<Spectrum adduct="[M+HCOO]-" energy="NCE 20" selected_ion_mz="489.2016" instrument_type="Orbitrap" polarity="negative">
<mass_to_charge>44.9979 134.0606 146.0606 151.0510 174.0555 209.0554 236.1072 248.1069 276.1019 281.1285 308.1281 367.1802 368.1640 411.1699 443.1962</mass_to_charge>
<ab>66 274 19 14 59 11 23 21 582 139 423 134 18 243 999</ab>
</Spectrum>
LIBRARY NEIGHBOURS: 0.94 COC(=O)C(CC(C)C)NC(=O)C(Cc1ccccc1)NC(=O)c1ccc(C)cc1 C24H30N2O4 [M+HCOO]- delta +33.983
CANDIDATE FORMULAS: C18H36O10S (+1.1 ppm), C24H32ClF3O2 (-2.0 ppm), C27H28N2O4 (-3.4 ppm), C12H32N10O4S2 (-3.5 ppm), C22H34ClFN2O2S (+4.6 ppm); 79 CHNOPSFCl formulas within 5 ppm
FORMULA: C27H28N2O4
FRAGMENTS: 443.1962 C27H27N2O4-, 411.1699 C26H23N2O3-, 367.1802 C25H23N2O-, 308.1281 C19H18NO3-, 281.1285 C17H17N2O2-, 276.1019 C18H14NO2-, 134.0606 C8H8NO-, 44.9979 CHO2-
RDBE: 15
GROUPS: ester, amide, methoxy, benzene ring
SMILES: COC(=O)C(Cc1ccccc1)NC(=O)C(Cc1ccccc1)NC(=O)c1ccc(C)cc1
